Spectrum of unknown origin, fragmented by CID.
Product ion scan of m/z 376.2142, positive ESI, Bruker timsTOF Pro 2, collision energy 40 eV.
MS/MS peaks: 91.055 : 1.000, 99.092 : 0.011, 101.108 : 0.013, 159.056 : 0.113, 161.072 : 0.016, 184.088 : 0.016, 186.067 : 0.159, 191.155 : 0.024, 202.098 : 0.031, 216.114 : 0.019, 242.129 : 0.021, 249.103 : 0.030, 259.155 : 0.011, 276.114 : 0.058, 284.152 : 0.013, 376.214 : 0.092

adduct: [M+H]+
formula: C22H25N5O
groups: amide; tertiary amine; benzene ring; piperazine
smiles: Cc1ccc(-n2cnnc2)c(C(=O)N2CCN(Cc3ccccc3)C(C)C2)c1
